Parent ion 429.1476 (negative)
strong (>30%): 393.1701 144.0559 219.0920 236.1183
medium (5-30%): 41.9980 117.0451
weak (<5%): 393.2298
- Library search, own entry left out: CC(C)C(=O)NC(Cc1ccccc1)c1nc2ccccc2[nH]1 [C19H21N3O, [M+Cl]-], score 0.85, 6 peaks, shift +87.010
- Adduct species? [M+Cl]-
- Formula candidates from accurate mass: C15H28FN4O5P (+0.2 ppm), C25H22N4O (-2.9 ppm), C12H29F3N6OS2 (-3.6 ppm), C17H28F6OS (+4.3 ppm); 52 CHNOPSFCl formulas within 5 ppm
- Provide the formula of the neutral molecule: C25H22N4O
- Can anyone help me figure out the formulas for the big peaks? 393.1701 C25H21N4O-, 236.1183 C15H14N3-, 219.0920 C15H11N2-, 144.0559 C8H6N3-, 41.9980 CNO-
- Propose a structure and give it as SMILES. O=C(Cn1ccc2ccccc21)NC(Cc1ccccc1)c1nc2ccccc2[nH]1
- Instrument: Orbitrap ID-X
- Collision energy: stepped or merged NCE 15/20/60
